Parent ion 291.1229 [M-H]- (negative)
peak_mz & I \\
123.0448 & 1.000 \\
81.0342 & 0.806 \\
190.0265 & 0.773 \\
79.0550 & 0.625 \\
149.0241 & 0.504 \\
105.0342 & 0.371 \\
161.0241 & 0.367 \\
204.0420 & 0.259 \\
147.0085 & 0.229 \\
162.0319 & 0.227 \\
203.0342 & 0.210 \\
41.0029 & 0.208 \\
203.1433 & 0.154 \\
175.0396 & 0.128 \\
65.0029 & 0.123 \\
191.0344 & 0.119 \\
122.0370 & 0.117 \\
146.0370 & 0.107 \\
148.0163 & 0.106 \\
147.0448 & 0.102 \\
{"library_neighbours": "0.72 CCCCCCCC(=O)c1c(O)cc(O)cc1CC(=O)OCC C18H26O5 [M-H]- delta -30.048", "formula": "C16H20O5", "np_class": "Polyketides > Macrolides > Zearalenones", "name": "Curvularin", "smiles": "C1CCCCC(=O)c2c(O)cc(O)cc2CC(=O)OC1C", "main_genus": "Penicillium", "instrument": "Orbitrap ID-X", "collision_energy": "NCE 60%"}
